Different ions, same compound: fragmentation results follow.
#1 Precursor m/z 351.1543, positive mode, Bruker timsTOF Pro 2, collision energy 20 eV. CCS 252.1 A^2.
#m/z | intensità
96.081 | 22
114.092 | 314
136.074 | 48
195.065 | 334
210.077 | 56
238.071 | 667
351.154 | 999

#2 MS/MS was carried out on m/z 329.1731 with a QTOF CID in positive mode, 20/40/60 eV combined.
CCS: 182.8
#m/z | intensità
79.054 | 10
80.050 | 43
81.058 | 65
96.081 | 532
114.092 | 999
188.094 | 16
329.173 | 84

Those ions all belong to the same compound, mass 328.1651 from 351.1543 as [M+Na]+; 328.1658 from 329.1731 as [M+H]+.
{"formula": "C16H20N6O2", "fragments": "from the [M+Na]+ precursor, 238.071 C10H9N5NaO+; 210.077 C11H8N5+; 136.074 C6H11NNaO+; 114.092 C6H12NO+", "smiles": "Cc1cc(C)n2ncc(-c3noc(C4(C)CC(O)CN4C)n3)c2n1", "name": "5-(3-{5,7-dimethylpyrazolo[1,5-a]pyrimidin-3-yl}-1,2,4-oxadiazol-5-yl)-1,5-dimethylpyrrolidin-3-ol"}
